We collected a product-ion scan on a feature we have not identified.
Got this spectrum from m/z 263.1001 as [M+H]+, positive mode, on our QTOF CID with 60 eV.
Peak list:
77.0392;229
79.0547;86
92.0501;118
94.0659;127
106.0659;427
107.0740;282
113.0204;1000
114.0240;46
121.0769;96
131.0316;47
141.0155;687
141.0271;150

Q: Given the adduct [M+H]+, what is the neutral mass? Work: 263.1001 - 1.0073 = 262.0928 Da.
The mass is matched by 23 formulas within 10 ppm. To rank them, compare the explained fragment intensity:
C11H13F3N2O2 -0.3 ppm, 100%
C9H10N8O2 +0.6 ppm, 100%
C14H12F2N2O +4.0 ppm, 100%
C7H9F3N8 +9.9 ppm, 100%
Fragment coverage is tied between C14H12F2N2O and C9H10N8O2; the assignment is C14H12F2N2O (+4.0 ppm, RDBE 9).
Taking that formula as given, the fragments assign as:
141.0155 C7H3F2O+, loss of C7H10N2
113.0204 C6H3F2+, loss of C8H10N2O
Q: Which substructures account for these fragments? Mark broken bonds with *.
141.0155 *C(=O)c1ccc(F)cc1F
113.0204 *c1ccc(F)cc1F
Best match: 2,4-difluoro-N-[(6-methylpyridin-3-yl)methyl]benzamide (C14H12F2N2O), SMILES Cc1ccc(CNC(=O)c2ccc(F)cc2F)cn1
